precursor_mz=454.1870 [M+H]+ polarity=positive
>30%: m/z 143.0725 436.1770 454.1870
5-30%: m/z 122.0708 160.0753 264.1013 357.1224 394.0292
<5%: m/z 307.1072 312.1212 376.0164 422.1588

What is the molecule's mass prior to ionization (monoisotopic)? 453.1801. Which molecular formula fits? C26H23N5O3. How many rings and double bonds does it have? 18. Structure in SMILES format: c1c(C)nn2c(C(=O)Nc3ccc(OC)c(OCc4ccc5ccccc5n4)c3)cc(C)nc12. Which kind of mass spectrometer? Orbitrap ID-X. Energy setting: NCE 20.
